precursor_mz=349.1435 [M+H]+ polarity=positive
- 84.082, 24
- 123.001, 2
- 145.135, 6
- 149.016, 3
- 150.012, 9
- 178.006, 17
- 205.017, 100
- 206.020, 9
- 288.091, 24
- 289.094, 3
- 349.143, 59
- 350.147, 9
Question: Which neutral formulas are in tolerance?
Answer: C17H21ClN4O2 (+2.6 ppm), C9H25ClN6O4S (+4.5 ppm), C12H27ClFN2O4P (-5.4 ppm), C13H27F2O4PS (+7.6 ppm), C17H26F2OS2 (-8.9 ppm); 82 CHNOPSFCl formulas within 10 ppm
Question: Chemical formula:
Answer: C17H21ClN4O2
Question: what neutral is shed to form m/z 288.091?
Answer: C2H7NO
Question: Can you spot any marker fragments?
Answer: 84.082 = tetrahydropyridinium (piperidine type)
Question: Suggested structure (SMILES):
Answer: O=C(c1c[nH]nc1-c1ccccc1Cl)N1CCCC(NCCO)C1
Question: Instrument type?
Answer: Bruker timsTOF Pro 2
Question: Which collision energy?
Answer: 20/40/60 eV combined
Question: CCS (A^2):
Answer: 177.2
